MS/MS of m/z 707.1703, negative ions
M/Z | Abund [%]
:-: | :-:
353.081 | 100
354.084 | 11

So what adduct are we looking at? [2M-H]-. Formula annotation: C15H18N2O6S. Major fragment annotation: 353.081 C15H17N2O6S-. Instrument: Bruker timsTOF Pro 2. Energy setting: 20 eV. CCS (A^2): 247.6.
